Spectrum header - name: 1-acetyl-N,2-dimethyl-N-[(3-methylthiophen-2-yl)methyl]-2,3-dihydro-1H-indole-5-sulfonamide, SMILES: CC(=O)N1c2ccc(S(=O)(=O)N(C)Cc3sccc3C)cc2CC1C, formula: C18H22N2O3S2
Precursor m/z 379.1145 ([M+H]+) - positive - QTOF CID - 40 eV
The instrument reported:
{99.027 17 [C5H7S+] | 111.027 100 [C6H7S+] | 117.058 3 [C8H7N+] | 118.065 33 [C8H8N+] | 126.038 10 [C6H8NS+] | 132.081 13 [C9H10N+] | 133.089 31 [C9H11N+] | 140.053 15 [C7H10NS+] | 146.097 2 [C10H12N+] | 148.076 47 [C9H10NO+] | 174.092 73 [C11H12NO+] | 180.047 4 [C9H10NOS+] | 190.086 8 | 196.043 2 [C9H10NO2S+] | 203.118 2 | 238.053 8 [C11H12NO3S+]}
Collision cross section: 190.1
